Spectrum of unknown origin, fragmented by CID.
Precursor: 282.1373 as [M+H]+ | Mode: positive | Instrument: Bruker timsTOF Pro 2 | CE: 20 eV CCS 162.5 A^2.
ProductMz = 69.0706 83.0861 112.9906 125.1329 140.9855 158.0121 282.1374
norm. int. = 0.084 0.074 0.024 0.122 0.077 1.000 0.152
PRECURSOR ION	C14H21ClN3O+
FORMULA	C14H20ClN3O
RDBE	6
SMILES	C1(C)(C)CCC(NC(=O)c2ncncc2Cl)C(C)C1
